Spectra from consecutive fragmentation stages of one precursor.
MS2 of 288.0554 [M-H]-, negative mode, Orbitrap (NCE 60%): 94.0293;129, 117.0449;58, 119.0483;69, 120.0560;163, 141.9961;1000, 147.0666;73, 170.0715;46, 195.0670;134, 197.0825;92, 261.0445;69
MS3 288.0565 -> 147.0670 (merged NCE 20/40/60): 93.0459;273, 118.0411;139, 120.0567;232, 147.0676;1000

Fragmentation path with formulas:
C12H10N5O2S- -(C5H3NO2S)-> C7H7N4-
Assigned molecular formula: C12H11N5O2S. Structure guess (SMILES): Cc1cnn2cc(NS(=O)(=O)c3cccnc3)cnc12.
